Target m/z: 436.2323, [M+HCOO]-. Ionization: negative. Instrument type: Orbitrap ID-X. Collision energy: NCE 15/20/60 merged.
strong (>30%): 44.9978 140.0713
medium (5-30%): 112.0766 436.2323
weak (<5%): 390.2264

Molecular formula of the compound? C22H33NO5
Predicted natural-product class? Terpenoids > Sesquiterpenoids > Drimane sesquiterpenoids
Compound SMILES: CC(=O)NC(C(=O)OC1CCC(C)(C)C2CC=C3C(=O)OCC3C12C)C(C)C
Name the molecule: Berkedrimane A
Found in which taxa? Penicillium solitum
